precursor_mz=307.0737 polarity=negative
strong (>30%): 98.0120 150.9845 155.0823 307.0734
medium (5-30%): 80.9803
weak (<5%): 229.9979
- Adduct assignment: [M-H]-
- Identify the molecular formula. C12H15F3N2O2S
- Detected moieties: amide; thiophene; trifluoromethyl
- Structure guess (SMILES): CC(C)(C)C(NC(=O)c1cscc1C(F)(F)F)C(N)=O
- Instrument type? Bruker timsTOF Pro 2
- Collision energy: stepped 20/40/60 eV
- Collision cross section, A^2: 172.1
